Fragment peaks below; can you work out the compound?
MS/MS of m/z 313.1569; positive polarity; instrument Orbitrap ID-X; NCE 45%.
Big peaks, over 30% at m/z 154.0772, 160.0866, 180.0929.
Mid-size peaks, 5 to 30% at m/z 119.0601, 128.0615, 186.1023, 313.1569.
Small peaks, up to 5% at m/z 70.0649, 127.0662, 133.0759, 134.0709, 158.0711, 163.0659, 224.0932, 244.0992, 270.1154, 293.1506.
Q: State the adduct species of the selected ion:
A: [M+H]+
Q: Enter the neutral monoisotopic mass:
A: 312.1499
Q: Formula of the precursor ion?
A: C16H18FN6+
Q: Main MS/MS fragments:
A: 186.1023 C11H12N3+; 180.0929 C9H11FN3+; 160.0866 C9H10N3+; 154.0772 C7H9FN3+; 128.0615 C5H7FN3+; 119.0601 C7H7N2+
Q: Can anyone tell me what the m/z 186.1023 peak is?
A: C11H12N3+
Q: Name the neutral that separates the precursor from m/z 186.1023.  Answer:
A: C5H6FN3
Q: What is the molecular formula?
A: C16H17FN6
Q: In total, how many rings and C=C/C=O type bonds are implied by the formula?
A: 11
Q: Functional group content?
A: aniline nitrogen, benzene ring, piperazine, imidazole, pyrimidine, aryl fluoride
Q: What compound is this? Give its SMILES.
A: Cc1ncnc(N2CCN(c3nc4ccccc4[nH]3)CC2)c1F
